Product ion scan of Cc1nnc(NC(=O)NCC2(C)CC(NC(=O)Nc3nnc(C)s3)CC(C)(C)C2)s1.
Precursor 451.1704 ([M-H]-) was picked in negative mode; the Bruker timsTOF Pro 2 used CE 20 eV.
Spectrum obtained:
(114.014 0.12),
(310.172 0.23),
(336.151 1.00),
(451.172 0.22)
Collision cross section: 211.7
